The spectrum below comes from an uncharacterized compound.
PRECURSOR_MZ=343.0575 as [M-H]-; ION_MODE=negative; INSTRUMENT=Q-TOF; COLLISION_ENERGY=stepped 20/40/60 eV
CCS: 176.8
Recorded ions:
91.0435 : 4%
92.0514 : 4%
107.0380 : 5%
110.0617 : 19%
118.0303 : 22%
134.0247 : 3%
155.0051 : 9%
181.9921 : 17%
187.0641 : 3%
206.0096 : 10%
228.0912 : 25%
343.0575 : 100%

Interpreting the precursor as [M-H]- gives M = 343.0575 + 1.0073, i.e. 344.0648 Da.
Taking C14H14F2N2O4S from the 118 candidates at 10 ppm (+1.6 ppm error, RDBE 8).
Fragment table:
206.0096 C7H6F2NO2S-, loss of C7H7NO2
181.9921 C7H4NO3S-, loss of C7H9F2NO
134.0247 C7H4NO2-, loss of C7H9F2NO2S
118.0303 C7H4NO-, loss of C7H9F2NO3S
107.0380 C6H5NO-, loss of C8H8F2NO3S
Interpreted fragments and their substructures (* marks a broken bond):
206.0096 *Nc1ccc(S(=O)(=O)C(F)F)cc1
181.9921 *C(=O)Nc1ccc(S(*)(=O)=O)cc1
118.0303 *C(=O)Nc1ccc(*)cc1
What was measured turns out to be Cc1noc(C)c1CC(=O)Nc1ccc(S(=O)(=O)C(F)F)cc1, i.e. C14H14F2N2O4S.
